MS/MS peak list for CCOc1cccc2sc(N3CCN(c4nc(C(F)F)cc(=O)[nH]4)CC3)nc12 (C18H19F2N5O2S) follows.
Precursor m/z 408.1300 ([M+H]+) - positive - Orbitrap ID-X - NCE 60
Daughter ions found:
#ProductMz;relative abundance;label
70.0650;0.07;C4H8N+
120.0255;0.07;
145.0206;0.12;C5H3F2N2O+
152.0163;0.11;C7H6NOS+
165.0243;0.11;
166.0322;0.09;C8H8NOS+
167.0274;0.10;
179.0271;0.19;C8H7N2OS+
186.0475;0.05;C7H6F2N3O+
188.0628;1.00;C7H8F2N3O+
191.0271;0.21;C9H7N2OS+
192.0349;0.24;
193.0428;0.91;C9H9N2OS+
214.0786;0.70;C9H10F2N3O+
217.0428;0.07;C11H9N2OS+
221.0743;0.32;C11H13N2OS+
